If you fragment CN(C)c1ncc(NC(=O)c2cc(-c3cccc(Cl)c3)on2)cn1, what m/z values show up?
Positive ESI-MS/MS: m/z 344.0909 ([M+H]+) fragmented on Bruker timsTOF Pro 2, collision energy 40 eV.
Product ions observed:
Large, >30%: 165.0781 | Medium, 5-30%: 163.0621 [C7H7N4O+], 150.0545, 122.0356 [C5H4N3O+] | Small, <5%: 138.9952, 138.0907, 137.0828 [C6H9N4+]
CCS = 188.2
